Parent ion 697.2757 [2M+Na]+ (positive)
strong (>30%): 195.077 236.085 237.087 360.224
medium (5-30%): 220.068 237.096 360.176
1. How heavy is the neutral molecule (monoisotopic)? 337.1426
2. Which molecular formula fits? C19H19N3O3
3. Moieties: amide; methoxy; benzene ring; imidazole
4. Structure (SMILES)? COc1ccc(OCC(=O)Nc2cccc(-c3nccn3C)c2)cc1
5. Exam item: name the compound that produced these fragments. 2-(4-methoxyphenoxy)-N-[3-(1-methyl-1H-imidazol-2-yl)phenyl]acetamide
6. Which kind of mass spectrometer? Bruker timsTOF Pro 2
7. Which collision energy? 60 eV
8. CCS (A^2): 265.8
